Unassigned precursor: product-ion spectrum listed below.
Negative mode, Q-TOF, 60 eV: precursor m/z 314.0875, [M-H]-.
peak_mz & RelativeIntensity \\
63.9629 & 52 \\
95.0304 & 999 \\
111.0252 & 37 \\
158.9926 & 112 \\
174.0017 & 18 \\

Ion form [M-H]-; neutral M computed as 314.0875 + 1.0073 = 315.0948.
Formula: C14H18FNO4S, +2.3 ppm, RDBE 6 (one of 46 candidates at 10 ppm).
Assigned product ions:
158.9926 C6H4FO2S-, loss of C8H13NO2
95.0304 C6H4F-, loss of C8H13NO4S
63.9629 O2S-, loss of C14H17FNO2
Pretty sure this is 2-(N-cyclohexyl-4-fluorobenzenesulfonamido)acetic acid, C14H18FNO4S, SMILES C1CCCCC1N(CC(=O)O)S(=O)(=O)c1ccc(F)cc1.
